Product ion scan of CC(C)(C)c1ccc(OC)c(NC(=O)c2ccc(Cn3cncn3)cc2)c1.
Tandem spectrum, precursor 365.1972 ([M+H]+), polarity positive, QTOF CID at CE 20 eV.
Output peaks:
{"peak_list": [[186.067, 100, "C10H8N3O+"], [296.165, 40, "C19H22NO2+"], [365.198, 35, "C21H25N4O2+"], [309.135, 16, "C17H17N4O2+"], [240.102, 13, "C15H14NO2+"]]}
Collision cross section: 202.0
